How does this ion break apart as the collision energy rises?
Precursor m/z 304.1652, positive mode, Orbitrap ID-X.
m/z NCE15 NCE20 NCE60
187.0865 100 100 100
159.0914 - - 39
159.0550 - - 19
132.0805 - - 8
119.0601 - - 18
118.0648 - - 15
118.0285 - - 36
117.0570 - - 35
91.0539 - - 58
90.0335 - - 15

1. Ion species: [M+H]+
2. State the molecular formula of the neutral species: C16H21N3O3
3. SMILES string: COC(=O)CCCNC(=O)c1ccc(N2CCC(C)=N2)cc1
